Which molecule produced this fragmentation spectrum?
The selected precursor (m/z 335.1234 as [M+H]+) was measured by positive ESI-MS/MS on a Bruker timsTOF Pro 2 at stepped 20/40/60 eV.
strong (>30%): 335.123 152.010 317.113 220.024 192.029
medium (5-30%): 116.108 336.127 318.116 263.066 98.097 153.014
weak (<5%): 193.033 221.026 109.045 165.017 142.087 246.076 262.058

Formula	C17H19FN2O2S
Smiles	CC1(C)CN(C(=O)Cc2nc(-c3ccc(F)cc3)cs2)CCO1
